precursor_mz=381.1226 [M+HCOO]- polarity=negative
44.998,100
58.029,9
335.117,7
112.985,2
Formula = C17H21ClN2O3
Smiles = CC(=O)NC(CC(=O)N1CCOCC12CC2)c1ccc(Cl)cc1
Instrument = Orbitrap ID-X
Collision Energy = NCE 15
